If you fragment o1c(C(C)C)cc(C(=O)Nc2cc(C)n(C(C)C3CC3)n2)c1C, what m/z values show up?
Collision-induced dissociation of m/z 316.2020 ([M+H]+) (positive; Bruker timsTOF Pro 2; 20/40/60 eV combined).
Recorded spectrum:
big peaks [> 30 %]	248.141, 316.202
mid-size peaks [5–30 %]	151.076, 230.130, 298.192, 124.052, 125.097
small peaks [≤ 5 %]	192.114
